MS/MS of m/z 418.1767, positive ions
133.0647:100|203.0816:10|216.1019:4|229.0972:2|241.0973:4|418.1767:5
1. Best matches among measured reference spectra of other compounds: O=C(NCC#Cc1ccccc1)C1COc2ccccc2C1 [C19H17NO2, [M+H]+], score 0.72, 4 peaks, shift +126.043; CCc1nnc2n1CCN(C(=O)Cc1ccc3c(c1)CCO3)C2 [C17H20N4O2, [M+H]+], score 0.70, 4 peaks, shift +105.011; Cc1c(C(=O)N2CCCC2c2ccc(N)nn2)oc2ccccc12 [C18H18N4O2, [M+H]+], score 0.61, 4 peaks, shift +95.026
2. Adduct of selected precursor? [M+H]+
3. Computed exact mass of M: 417.1689
4. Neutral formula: C24H23N3O4
5. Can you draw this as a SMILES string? COc1ccccc1-c1ccc(=O)n(C2CN(C(=O)C3OCCc4ccccc43)C2)n1
6. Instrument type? Orbitrap ID-X
7. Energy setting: NCE 30%
